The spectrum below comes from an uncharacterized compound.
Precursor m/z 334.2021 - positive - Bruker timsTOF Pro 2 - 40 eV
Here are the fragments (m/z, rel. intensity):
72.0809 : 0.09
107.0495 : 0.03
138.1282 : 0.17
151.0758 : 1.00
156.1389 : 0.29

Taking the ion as [M+H]+, the neutral mass is 334.2021 - 1.0073 = 333.1948 Da.
How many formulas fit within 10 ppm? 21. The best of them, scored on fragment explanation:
C12H27N7O2S +0.4 ppm, 100%
C19H27NO4 +2.4 ppm, 100%
C13H28N5O3P +5.5 ppm, 100%
Fragment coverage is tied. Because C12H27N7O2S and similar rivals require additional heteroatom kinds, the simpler C19H27NO4 is chosen (+2.4 ppm; RDBE 7).
Diagnostic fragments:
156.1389 C9H18NO+, loss of C10H10O3
151.0758 C9H11O2+, loss of C10H17NO2
138.1282 C9H16N+, loss of C10H12O4
107.0495 C7H7O+, loss of C12H21NO3; hydroxybenzyl
72.0809 C4H10N+, loss of C15H18O4
Observed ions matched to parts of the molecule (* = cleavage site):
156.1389 *N1CC(C)(C)OC2CCCC21
151.0758 *Cc1ccc(OC)c(OC)c1
This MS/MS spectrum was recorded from COc1ccc(CC(=O)N2CC(C)(C)OC3CCCC32)cc1OC, which has the formula C19H27NO4.
